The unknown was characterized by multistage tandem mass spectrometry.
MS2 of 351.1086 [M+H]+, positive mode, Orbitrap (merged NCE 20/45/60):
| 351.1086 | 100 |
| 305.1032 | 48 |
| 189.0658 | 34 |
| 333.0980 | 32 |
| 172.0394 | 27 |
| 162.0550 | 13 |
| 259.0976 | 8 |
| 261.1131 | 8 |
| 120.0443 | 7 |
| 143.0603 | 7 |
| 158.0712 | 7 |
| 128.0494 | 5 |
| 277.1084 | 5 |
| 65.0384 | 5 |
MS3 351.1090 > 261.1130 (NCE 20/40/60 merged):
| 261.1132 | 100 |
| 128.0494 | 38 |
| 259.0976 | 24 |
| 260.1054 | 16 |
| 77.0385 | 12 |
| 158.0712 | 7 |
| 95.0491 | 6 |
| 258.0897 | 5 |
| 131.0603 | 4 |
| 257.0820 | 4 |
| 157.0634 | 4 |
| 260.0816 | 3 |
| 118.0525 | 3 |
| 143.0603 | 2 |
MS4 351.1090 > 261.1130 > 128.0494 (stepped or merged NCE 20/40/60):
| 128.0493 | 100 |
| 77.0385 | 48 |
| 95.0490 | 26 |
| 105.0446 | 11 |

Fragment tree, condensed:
C18H15N4O4+ -(C2H2O4)-> C16H13N4+
{"formula": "C18H14N4O4", "smiles": "O=C(O)c1ccc(Nc2ccnc(Nc3cccc(C(=O)O)c3)n2)cc1"}
